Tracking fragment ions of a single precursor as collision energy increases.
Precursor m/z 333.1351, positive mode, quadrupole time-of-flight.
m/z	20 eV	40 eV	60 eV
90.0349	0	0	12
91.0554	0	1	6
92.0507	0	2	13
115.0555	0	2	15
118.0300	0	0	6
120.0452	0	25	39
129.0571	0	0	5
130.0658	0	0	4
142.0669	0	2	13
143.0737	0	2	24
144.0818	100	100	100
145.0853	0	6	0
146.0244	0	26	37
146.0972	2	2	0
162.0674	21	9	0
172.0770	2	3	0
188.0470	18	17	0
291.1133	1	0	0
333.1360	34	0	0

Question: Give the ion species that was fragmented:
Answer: [M+H]+
Question: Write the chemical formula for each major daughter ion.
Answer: 188.0470 C9H6N3O2+, 162.0674 C8H8N3O+, 144.0818 C10H10N+, 143.0737 C10H9N+, 142.0669 C10H8N+, 120.0452 C7H6NO+, 115.0555 C9H7+, 92.0507 C6H6N+
Question: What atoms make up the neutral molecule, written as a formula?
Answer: C19H16N4O2
Question: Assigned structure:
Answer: Cc1ccc2c(CC(=O)Nc3ccc(-c4nnco4)cc3)c[nH]c2c1
